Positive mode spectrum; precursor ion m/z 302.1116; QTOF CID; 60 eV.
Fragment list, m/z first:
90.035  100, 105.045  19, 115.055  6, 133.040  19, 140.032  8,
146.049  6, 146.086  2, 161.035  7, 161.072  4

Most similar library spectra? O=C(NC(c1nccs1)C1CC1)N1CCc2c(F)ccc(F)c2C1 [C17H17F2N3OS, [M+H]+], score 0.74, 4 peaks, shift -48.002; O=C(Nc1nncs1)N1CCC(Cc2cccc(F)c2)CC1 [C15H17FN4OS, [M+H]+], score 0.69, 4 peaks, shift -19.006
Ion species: [M+H]+
State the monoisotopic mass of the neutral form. 301.1038
Best-fit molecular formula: C13H14F3N3O2
What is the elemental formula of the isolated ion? C13H15F3N3O2+
double_bond_equivalents: 7
Deduced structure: CCn1c(=O)[nH]c2cc(C(=O)N(C)CC(F)(F)F)ccc21
